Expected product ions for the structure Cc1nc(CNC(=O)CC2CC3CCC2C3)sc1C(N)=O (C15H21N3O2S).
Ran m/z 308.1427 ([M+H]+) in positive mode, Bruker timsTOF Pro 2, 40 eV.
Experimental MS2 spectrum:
abundant [> 30 %]: 109.1016 [C8H13+], 155.0277 [C6H7N2OS+]
less abundant [5–30 %]: 67.0550 [C5H7+], 95.0862 [C7H11+], 112.0216 [C5H6NS+], 127.0331 [C5H7N2S+], 172.0544 [C6H10N3OS+]
low abundance [≤ 5 %]: 81.0706 [C6H9+], 83.0611, 143.0279 [C5H7N2OS+]
CCS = 178.9
